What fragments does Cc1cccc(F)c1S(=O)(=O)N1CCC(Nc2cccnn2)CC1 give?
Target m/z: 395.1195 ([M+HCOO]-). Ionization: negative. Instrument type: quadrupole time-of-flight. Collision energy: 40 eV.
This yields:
+++ over 30%:
109.045 173.008 [C7H6FO2S-]
++ 5 to 30%:
148.088 [C8H10N3-] 349.114 [C16H18FN4O2S-]
